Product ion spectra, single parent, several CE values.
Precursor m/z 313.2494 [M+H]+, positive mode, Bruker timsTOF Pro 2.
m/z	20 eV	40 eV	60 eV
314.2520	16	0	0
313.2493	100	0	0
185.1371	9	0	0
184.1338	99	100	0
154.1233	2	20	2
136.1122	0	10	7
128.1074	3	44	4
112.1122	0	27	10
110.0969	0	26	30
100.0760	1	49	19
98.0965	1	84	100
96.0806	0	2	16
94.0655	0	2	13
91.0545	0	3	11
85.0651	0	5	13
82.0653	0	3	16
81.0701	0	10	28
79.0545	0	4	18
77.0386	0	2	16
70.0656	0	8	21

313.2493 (C17H33N2O3+) rules the low-energy spectrum, and 98.0965 (C6H12N+) rules the high-energy one.
Top-ranked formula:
C17H32N2O3
Assigned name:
[6-({[1-(1-methoxycyclobutyl)ethyl]amino}methyl)-5-methyl-8-oxa-5-azaspiro[3.5]nonan-6-yl]methanol
Translate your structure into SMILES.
COC1(C(C)NCC2(CO)COCC3(CCC3)N2C)CCC1
